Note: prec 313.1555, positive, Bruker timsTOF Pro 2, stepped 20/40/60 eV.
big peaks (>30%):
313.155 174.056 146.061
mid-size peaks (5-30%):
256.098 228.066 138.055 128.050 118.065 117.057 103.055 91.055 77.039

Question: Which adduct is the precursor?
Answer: [M+H-CH3OH]+
Question: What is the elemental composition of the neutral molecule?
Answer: C19H24N2O4
Question: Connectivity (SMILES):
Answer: COC(=O)c1cc(NC(=O)C2(C(=O)NC3CC3)CCC2)cc(C)c1C
Question: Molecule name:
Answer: methyl 5-[1-(cyclopropylcarbamoyl)cyclobutaneamido]-2,3-dimethylbenzoate
